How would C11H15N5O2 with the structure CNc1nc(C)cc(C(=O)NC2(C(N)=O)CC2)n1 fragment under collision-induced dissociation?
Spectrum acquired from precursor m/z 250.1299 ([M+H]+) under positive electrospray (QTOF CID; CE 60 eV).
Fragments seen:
78.035 ... 10 "C5H4N+"
80.051 ... 8
81.046 ... 52 "C4H5N2+"
82.053 ... 11 "C4H6N2+"
83.061 ... 7 "C4H7N2+"
93.046 ... 6 "C5H5N2+"
94.053 ... 4 "C5H6N2+"
95.061 ... 100 "C5H7N2+"
105.046 ... 9 "C6H5N2+"
108.057 ... 11 "C5H6N3+"
122.072 ... 91 "C6H8N3+"
149.083 ... 4 "C7H9N4+"
